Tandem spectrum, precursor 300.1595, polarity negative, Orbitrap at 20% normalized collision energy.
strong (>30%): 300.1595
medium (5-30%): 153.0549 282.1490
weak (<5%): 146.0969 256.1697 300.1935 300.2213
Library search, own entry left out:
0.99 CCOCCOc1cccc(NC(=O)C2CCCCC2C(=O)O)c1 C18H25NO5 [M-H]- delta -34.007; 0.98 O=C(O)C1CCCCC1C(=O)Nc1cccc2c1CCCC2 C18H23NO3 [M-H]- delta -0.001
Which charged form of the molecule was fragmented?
[M-H]-
Possible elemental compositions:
C13H24ClN5O (-0.5 ppm), C13H23F4NO2 (+0.9 ppm), C16H25F2NS (-2.7 ppm), C18H23NO3 (-3.4 ppm), C10H25ClFN5O2 (-4.3 ppm); 10 CHNOPSFCl formulas within 5 ppm
Identify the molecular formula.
C18H23NO3
Product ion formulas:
282.1490 C18H20NO2-, 256.1697 C17H22NO-, 153.0549 C8H9O3-
Which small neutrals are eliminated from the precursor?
H2O (water) to 282.1490, CO2 (carbon dioxide) to 256.1697
Assigned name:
2-(5,6,7,8-tetrahydronaphthalen-2-ylcarbamoyl)cyclohexanecarboxylic acid
Suggested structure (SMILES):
O=C(O)C1CCCCC1C(=O)Nc1ccc2c(c1)CCCC2
